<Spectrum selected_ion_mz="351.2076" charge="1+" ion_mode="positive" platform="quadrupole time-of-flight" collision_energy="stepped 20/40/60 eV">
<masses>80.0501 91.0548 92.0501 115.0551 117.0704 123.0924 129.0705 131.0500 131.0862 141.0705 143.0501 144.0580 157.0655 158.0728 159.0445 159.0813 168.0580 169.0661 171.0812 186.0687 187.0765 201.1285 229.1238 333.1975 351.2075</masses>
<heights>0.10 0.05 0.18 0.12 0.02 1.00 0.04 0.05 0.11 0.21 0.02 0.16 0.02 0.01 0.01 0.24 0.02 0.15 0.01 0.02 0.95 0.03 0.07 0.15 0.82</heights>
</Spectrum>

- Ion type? [M+H]+
- Formulas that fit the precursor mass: C9H25F3N8O3 (+0.4 ppm), C22H26N2O2 (+2.6 ppm), C17H26F4N2O (+6.3 ppm), C17H24F2N6 (-7.8 ppm), C19H27F5 (-8.5 ppm); 32 CHNOPSFCl formulas within 10 ppm
- Neutral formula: C22H26N2O2
- Precursor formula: C22H27N2O2+
- Assign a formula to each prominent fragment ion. 187.0765 C12H11O2+; 159.0813 C11H11O+; 141.0705 C11H9+; 123.0924 C7H11N2+; 92.0501 C6H6N+
- What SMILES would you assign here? CC(C)c1ccc2c(c1)C1(CCO2)CC1C(=O)N(C)Cc1ccccn1
